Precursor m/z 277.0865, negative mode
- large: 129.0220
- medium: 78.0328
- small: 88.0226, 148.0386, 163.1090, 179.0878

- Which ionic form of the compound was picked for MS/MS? [M-H]-
- Possible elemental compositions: C8H12F2N6O3 (-0.4 ppm), C13H15ClN4O (+1.2 ppm), C8H17F3N2O3S (+9.3 ppm); 33 CHNOPSFCl formulas within 10 ppm
- Empirical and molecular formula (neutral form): C13H15ClN4O
- What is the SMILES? Cc1nn(CC(=O)NCc2ccncc2)c(C)c1Cl
- Which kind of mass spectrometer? Bruker timsTOF Pro 2
- Energy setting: 60 eV
- Collision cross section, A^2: 166.9
